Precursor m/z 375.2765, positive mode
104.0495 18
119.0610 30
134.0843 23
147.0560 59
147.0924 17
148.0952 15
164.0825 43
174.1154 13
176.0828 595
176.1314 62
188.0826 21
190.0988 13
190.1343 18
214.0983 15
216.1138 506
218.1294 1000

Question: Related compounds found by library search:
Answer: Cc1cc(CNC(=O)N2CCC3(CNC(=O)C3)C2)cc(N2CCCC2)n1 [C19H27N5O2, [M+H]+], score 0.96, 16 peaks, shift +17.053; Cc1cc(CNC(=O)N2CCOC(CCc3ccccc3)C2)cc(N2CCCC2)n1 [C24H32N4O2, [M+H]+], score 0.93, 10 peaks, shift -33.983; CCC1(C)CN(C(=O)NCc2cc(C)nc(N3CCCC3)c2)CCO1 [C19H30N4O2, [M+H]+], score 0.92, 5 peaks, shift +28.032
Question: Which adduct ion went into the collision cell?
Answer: [M+H]+
Question: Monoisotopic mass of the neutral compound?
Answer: 374.2682
Question: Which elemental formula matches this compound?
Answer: C21H34N4O2
Question: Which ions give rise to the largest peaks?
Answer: 218.1294 C12H16N3O+, 216.1138 C12H14N3O+, 176.1314 C11H16N2+, 176.0828 C9H10N3O+, 147.0560 C8H7N2O+
Question: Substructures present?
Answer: methoxy; urea; pyridine; pyrrolidine
Question: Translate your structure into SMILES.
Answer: CCCC1(COC)CCCN1C(=O)NCc1cc(C)nc(N2CCCC2)c1
Question: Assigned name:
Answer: 2-(methoxymethyl)-N-{[2-methyl-6-(pyrrolidin-1-yl)pyridin-4-yl]methyl}-2-propylpyrrolidine-1-carboxamide
Question: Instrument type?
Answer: Bruker timsTOF Pro 2
Question: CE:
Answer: 60 eV
Question: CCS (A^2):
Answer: 198.8
